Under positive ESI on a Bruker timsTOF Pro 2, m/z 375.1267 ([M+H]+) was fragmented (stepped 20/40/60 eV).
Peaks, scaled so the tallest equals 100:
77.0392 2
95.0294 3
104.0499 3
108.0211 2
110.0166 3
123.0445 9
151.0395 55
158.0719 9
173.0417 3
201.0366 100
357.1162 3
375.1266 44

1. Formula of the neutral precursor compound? C18H16F2N4O3
2. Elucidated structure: COc1cc(C(=O)NCc2nc(-c3ccccc3)n[nH]2)ccc1OC(F)F
3. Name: 4-(difluoromethoxy)-3-methoxy-N-[(3-phenyl-1H-1,2,4-triazol-5-yl)methyl]benzamide
